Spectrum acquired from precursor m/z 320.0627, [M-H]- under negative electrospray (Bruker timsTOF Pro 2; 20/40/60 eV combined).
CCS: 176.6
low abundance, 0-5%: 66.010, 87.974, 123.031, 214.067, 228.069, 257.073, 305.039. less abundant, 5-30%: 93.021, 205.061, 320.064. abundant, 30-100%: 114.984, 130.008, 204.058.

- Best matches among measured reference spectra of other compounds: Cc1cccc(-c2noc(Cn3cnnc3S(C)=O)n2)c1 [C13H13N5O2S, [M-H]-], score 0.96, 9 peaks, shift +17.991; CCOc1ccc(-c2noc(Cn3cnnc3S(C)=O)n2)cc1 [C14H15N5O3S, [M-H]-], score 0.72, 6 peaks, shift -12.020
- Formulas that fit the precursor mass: C11H6F3N9 (+0.5 ppm), C13H12FN5O2S (+1.3 ppm), C13H9F2N5O3 (+8.2 ppm); 69 CHNOPSFCl formulas within 10 ppm
- Candidate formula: C13H12FN5O2S
- Moieties: benzene ring, aryl fluoride
- What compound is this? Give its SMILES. Cc1ccc(-c2noc(Cn3cnnc3S(C)=O)n2)cc1F
